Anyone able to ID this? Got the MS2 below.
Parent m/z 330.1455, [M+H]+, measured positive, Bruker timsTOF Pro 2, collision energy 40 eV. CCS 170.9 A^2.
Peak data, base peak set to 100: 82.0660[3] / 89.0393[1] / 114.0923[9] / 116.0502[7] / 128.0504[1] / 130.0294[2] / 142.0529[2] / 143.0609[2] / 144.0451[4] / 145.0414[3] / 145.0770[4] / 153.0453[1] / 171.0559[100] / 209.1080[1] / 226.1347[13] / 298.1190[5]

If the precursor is [M+H]+, then M = 330.1455 - 1.0073 = 329.1382 Da.
10 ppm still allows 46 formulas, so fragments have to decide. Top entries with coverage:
C17H19N3O4 +2.0 ppm, 100%
C11H20N7O3P +5.2 ppm, 99%
C15H16FN7O -5.5 ppm, 97%
The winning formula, C17H19N3O4, shows a +2.0 ppm deviation and RDBE 10.
Proposed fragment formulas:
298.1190 C16H16N3O3+, loss of methanol (CH4O)
226.1347 C14H16N3+, loss of C3H4O4
171.0559 C10H7N2O+, loss of C7H13NO3
145.0770 C9H9N2+, loss of C8H11NO4
114.0923 C6H12NO+, loss of C11H8N2O3
The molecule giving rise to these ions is COCC1(C(=O)O)CCCN1C(=O)c1ccnn1-c1ccccc1 (C17H19N3O4).
